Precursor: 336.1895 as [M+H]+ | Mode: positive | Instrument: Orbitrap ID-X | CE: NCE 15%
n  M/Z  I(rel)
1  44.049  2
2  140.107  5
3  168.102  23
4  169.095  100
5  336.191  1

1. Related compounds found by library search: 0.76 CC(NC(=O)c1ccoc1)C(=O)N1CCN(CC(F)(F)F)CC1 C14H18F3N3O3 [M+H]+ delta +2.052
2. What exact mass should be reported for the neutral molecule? 335.1821
3. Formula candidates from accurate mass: C15H24F3N3O2 (+0.5 ppm), C16H28F2NO2P (-1.0 ppm), C17H28ClF2NO (-1.6 ppm), C11H26N7O3P (-3.7 ppm), C18H23F2N3O (+3.9 ppm); 14 CHNOPSFCl formulas within 5 ppm
4. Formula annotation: C15H24F3N3O2
5. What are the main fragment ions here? 169.095 C6H12F3N2+, 168.102 C9H14NO2+, 140.107 C8H14NO+
6. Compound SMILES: CC(NC(=O)C1CCCC1)C(=O)N1CCN(CC(F)(F)F)CC1
